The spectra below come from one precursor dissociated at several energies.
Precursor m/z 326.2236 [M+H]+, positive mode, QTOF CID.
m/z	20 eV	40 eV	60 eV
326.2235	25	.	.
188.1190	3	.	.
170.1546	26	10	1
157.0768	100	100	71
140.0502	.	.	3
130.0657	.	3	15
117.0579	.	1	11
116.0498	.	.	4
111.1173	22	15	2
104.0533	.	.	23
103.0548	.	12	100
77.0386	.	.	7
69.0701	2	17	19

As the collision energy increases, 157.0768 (C10H9N2+) gives way to 103.0548 (C8H7+) as the dominant ion.
Which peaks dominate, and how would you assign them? 170.1546 C10H20NO+; 157.0768 C10H9N2+; 111.1173 C8H15+; 103.0548 C8H7+; 69.0701 C5H9+. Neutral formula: C20H27N3O. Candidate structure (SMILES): CN(Cc1nc(-c2ccccc2)c[nH]1)C(=O)C(C)(C)C1CCCC1. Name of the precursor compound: 2-cyclopentyl-N,2-dimethyl-N-[(4-phenyl-1H-imidazol-2-yl)methyl]propanamide.
